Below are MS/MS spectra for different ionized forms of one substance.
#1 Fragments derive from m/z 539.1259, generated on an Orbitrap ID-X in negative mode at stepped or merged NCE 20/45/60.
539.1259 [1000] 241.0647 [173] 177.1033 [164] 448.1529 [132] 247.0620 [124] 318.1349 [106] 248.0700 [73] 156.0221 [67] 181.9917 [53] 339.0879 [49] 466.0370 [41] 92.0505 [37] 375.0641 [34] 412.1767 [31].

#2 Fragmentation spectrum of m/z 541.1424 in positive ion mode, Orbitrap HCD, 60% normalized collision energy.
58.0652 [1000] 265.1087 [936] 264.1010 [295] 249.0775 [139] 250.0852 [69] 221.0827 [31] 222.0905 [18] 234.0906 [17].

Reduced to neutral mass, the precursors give 540.1332 from 539.1259 as [M-H]-; 540.1351 from 541.1424 as [M+H]+.
1. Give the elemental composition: C25H25ClN6O4S
2. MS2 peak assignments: from the [M-H]- precursor, 466.0370 C21H13ClN5O4S-, 181.9917 C7H4NO3S-, 177.1033 C10H13N2O-, 156.0221 C7H7ClNO-, 92.0505 C6H6N-
3. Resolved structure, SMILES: COc1ccc(Cl)c(Nc2nc3ccccc3nc2NS(=O)(=O)c2cccc(NC(=O)C(C)(C)N)c2)c1
4. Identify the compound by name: Pilaralisib
